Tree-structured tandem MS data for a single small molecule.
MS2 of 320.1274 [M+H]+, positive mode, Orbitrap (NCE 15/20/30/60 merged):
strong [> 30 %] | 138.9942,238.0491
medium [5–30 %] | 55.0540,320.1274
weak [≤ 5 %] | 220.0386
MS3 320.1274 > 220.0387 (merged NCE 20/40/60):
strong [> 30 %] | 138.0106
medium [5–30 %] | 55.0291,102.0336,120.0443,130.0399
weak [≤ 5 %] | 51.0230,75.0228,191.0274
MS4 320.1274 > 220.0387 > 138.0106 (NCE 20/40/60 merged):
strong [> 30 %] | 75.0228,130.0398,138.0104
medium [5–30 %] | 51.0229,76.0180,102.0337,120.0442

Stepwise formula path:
C15H19ClN5O+ -(C6H12O)-> C9H7ClN5+ -(C2H2N4)-> C7H5ClN+
1. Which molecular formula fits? C15H18ClN5O
2. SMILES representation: O=C(NCc1nnnn1C1CCCCC1)c1ccccc1Cl
